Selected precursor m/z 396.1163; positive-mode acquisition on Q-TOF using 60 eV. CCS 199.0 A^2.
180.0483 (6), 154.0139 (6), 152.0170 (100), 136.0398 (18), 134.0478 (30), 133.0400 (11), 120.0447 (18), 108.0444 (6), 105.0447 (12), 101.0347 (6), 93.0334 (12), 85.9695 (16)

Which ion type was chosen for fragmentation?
[M+H]+
Deduce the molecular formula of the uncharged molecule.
C16H21N5O3S2
Compound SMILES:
CCOc1ccccc1Nc1nnc(SCC(=O)NC(=O)NC(C)C)s1
Name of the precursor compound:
1-[2-({5-[(2-ethoxyphenyl)amino]-1,3,4-thiadiazol-2-yl}sulfanyl)acetyl]-3-(propan-2-yl)urea
